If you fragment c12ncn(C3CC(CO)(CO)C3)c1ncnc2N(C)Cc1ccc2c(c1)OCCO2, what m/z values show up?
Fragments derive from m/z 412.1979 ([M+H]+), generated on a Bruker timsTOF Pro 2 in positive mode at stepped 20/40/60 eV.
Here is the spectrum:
# m/z,height
77.040,0.03
105.035,0.02
121.066,0.04
123.045,0.07
149.061,0.90
162.078,0.03
276.146,0.09
298.131,0.02
412.200,1.00
CCS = 204.8
